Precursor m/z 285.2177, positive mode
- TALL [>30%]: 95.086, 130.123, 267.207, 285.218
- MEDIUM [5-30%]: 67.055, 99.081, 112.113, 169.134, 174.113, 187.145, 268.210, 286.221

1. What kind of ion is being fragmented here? [M+H]+
2. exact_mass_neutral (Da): 284.2100
3. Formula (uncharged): C15H28N2O3
4. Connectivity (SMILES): CC(C)(C)CC(=O)NCC(=O)NC1CCCCC1CO
5. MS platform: Bruker timsTOF Pro 2
6. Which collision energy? stepped 20/40/60 eV
7. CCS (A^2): 170.1
